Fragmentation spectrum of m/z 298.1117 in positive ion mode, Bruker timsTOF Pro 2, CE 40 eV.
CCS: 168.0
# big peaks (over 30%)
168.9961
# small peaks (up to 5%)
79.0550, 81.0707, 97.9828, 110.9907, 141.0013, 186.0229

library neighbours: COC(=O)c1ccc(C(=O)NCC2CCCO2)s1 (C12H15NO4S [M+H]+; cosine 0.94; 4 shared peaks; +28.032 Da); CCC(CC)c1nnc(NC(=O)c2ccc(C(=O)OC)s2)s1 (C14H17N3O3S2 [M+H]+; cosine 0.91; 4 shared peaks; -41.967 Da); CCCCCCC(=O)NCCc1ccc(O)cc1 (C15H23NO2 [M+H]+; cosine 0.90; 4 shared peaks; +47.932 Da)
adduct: [M+H]+
formula: C14H19NO4S
smiles: C1CCC(OC)C(NC(=O)c2ccc(C(=O)OC)s2)C1
